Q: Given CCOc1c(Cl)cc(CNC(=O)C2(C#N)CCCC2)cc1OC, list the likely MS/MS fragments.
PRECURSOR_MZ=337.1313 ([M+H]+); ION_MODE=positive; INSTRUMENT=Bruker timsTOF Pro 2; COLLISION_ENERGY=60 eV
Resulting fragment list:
productMz 77.039, I 3, assignment C6H5+ | productMz 89.039, I 2 | productMz 92.027, I 9 | productMz 94.039, I 3 | productMz 100.009, I 9 |
productMz 108.058, I 4 | productMz 120.020, I 4 | productMz 121.029, I 13, assignment C7H5O2+ | productMz 121.039, I 2, assignment C6H5N2O+ | productMz 128.003, I 60, assignment C6H5ClO+ |
productMz 144.056, I 3 | productMz 155.998, I 100, assignment C7H5ClO2+ | productMz 169.005, I 2, assignment C8H6ClO2+ | productMz 171.022, I 88, assignment C8H8ClO2+
Ion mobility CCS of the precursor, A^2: 184.9
